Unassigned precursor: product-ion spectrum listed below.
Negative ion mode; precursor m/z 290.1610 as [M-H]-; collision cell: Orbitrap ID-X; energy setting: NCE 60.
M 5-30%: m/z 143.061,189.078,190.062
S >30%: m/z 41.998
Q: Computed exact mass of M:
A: 291.1695
Q: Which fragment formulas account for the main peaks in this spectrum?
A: 190.062 C9H8N3O2-; 189.078 C9H9N4O-; 41.998 CNO-
Q: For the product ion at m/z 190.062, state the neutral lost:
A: C5H12N2
Q: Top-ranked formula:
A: C14H21N5O2
Q: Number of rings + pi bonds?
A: 7
Q: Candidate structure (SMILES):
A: CN(C)C(=O)c1cc(NC(=O)N2CC(N(C)C)C2)ccn1
